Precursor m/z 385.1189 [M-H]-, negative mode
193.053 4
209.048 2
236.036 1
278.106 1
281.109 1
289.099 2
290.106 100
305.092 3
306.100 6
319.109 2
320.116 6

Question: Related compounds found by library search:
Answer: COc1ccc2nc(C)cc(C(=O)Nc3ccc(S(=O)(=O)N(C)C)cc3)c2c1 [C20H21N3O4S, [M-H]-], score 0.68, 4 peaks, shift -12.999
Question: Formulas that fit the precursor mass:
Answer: C15H28ClFN2O2S2 (-0.8 ppm), C10H22F4N4O5S (+3.8 ppm), C20H19FN2O5 (-4.2 ppm), C16H20F2N4O3S (+9.7 ppm); 141 CHNOPSFCl formulas within 10 ppm
Question: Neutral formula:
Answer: C20H19FN2O5
Question: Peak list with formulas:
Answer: 320.116 C19H16N2O3-, 306.100 C18H14N2O3-
Question: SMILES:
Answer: COc1ccc(C(=O)N2CCCC2)cc1NC(=O)c1ccc(C(=O)O)cc1F
Question: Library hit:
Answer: 3-fluoro-4-{[2-methoxy-5-(pyrrolidine-1-carbonyl)phenyl]carbamoyl}benzoic acid
Question: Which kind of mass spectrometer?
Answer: Bruker timsTOF Pro 2
Question: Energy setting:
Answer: 40 eV
Question: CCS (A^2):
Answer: 215.7
